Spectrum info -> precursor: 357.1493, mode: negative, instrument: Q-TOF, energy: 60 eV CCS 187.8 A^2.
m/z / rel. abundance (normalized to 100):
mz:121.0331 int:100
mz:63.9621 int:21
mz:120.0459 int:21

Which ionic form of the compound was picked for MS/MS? [M+HCOO]-
Anyone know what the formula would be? C15H24N2O3S
Count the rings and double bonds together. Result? 5
Can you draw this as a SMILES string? CCC(Nc1ccc(CS(=O)(=O)C(C)(C)C)cc1)C(N)=O
